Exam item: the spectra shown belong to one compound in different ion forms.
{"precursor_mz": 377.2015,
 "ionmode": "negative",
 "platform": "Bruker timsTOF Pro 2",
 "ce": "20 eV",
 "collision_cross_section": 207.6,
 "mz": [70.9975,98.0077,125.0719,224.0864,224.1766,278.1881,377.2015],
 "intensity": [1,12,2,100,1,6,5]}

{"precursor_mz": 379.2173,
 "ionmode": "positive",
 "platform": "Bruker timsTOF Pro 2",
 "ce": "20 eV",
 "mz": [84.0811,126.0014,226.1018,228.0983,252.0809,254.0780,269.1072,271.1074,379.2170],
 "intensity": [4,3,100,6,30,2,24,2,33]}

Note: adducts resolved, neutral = 378.2088 from 377.2015 as [M-H]-, 378.2100 from 379.2173 as [M+H]+.
Formula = C19H30N4O2S
Fragments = from the [M-H]- precursor, 278.1881 C15H24N3O2-; 224.0864 C10H14N3OS-; 98.0077 C4H4NS-
Smiles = Cc1ncsc1C(=O)NC1CCN(C(=O)NC2CCCCCCC2)CC1
